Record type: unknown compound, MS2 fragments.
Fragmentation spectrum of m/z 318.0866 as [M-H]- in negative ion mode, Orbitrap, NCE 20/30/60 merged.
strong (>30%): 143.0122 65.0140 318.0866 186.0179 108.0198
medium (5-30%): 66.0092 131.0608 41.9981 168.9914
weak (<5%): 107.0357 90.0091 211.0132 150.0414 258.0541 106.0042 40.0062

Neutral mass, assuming [M-H]-: 318.0866 + 1.0073 = 319.0939 Da.
Elemental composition C13H14ClN7O (-3.0 ppm, RDBE 10), picked from 32 formulas within 5 ppm.
Fragments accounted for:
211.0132 C6H4ClN6O-, loss of C7H9N
186.0179 C5H5ClN5O-, loss of C8H8N2
168.9914 C5H2ClN4O-, loss of C8H11N3
143.0122 C4H4ClN4-, loss of C9H9N3O
131.0608 C8H7N2-, loss of C5H6ClN5O
107.0357 C4H3N4-, loss of C9H10ClN3O
90.0091 C4N3-, loss of C9H13ClN4O
66.0092 C2N3-, loss of C11H13ClN4O
41.9981 CNO-, loss of C12H13ClN6; cyanate
Answer: Benzamil; C13H14ClN7O; NC(=NCc1ccccc1)NC(=O)c1nc(Cl)c(N)nc1N
